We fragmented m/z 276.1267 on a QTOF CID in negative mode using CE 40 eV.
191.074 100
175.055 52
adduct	[M-H]-
candidate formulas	C13H16FN5O (+0.3 ppm), C15H20ClN3 (-2.2 ppm), C16H15N5 (+4.4 ppm), C8H16F5N5 (+5.0 ppm); 15 CHNOPSFCl formulas within 10 ppm
formula	C13H16FN5O
precursor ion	C13H15FN5O-
fragments	191.074 C9H8FN4-
smiles	CC(C)NC(=O)NCc1nc(-c2ccc(F)cc2)n[nH]1
